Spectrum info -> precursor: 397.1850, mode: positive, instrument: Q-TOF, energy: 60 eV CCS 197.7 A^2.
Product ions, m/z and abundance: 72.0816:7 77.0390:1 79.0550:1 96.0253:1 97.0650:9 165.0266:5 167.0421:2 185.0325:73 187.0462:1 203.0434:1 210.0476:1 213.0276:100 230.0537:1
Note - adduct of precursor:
[M+H]+
The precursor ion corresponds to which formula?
C19H24F3N4O2+
Lost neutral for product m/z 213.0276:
C10H20N2O
From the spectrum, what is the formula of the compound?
C19H23F3N4O2
What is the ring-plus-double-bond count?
9
Resolved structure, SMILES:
O=C(NCC1(N2CCCC2)CCOCC1)c1ccc2nc(C(F)(F)F)cn2c1
What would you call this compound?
N-{[4-(pyrrolidin-1-yl)oxan-4-yl]methyl}-2-(trifluoromethyl)imidazo[1,2-a]pyridine-6-carboxamide
